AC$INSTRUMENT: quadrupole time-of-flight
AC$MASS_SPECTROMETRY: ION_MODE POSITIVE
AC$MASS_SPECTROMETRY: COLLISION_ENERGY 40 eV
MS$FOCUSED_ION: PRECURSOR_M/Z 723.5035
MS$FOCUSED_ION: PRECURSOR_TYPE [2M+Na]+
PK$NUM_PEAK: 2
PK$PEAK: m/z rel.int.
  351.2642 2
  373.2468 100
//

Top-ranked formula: C20H34N2O3
Formula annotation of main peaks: 373.2468 C20H34N2NaO3+
